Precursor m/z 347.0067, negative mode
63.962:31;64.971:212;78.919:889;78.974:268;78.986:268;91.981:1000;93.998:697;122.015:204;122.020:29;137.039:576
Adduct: [M-H]-
Formula: C12H17BrN2O3S
Smiles: Cc1ccc(CC(=O)NCCNS(C)(=O)=O)cc1Br
Instrument: Bruker timsTOF Pro 2
Collision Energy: 60 eV
Ccs: 173.6
